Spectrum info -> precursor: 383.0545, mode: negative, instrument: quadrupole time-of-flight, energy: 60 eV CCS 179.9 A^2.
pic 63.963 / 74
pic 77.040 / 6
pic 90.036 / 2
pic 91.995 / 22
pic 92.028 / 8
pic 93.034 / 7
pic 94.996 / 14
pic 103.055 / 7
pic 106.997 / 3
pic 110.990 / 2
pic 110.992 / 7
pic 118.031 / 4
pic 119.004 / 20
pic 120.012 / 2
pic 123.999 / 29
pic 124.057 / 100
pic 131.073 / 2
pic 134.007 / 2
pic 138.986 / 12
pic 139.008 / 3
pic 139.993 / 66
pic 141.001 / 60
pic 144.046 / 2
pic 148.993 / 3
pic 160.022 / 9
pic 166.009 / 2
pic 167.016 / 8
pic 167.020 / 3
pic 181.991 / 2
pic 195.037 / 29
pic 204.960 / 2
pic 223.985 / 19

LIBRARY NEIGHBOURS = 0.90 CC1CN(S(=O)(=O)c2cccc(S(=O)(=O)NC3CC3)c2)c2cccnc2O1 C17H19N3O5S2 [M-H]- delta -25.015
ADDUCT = [M-H]-
NEUTRAL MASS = 384.0614
FORMULA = C16H17FN2O4S2
FRAGMENTS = 139.993 C6H4O2S-; 124.057 C7H7FN-; 63.963 O2S-
SMILES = c1(S(=O)(=O)NC2CC2)cccc(S(=O)(=O)N(C)c2ccccc2F)c1
